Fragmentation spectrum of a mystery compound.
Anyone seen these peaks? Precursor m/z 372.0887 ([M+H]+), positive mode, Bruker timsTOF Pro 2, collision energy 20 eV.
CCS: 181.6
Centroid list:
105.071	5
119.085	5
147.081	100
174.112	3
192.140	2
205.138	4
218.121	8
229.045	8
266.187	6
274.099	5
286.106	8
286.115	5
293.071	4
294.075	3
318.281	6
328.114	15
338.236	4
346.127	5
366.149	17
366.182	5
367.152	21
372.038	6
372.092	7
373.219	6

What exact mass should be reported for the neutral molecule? 371.0803
Determine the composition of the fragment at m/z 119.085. C9H11+
Neutral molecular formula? C17H16F3NO3S
Double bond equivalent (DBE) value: 9
Which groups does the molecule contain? sulfonamide, benzene ring, trifluoromethyl
Assigned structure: O=S(=O)(NCC1CCOc2ccccc21)c1ccccc1C(F)(F)F
Give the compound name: N-[(3,4-dihydro-2H-1-benzopyran-4-yl)methyl]-2-(trifluoromethyl)benzene-1-sulfonamide
